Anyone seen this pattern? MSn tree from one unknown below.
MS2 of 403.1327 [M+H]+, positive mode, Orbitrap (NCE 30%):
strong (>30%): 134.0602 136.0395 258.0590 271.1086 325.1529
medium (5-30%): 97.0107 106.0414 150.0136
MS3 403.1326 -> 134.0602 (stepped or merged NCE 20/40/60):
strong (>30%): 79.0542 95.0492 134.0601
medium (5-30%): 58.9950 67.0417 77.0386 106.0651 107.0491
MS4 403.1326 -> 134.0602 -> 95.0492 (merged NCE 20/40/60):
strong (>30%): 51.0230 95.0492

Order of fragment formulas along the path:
C20H23N2O5S+ -(C12H15NO4S)-> C8H8NO+ -(C2HN)-> C6H7O+
1. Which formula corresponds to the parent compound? C20H22N2O5S
2. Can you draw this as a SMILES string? CCOC(=O)C1CSC(Cc2ccc(OCc3ccc([N+](=O)[O-])cc3)cc2)N1
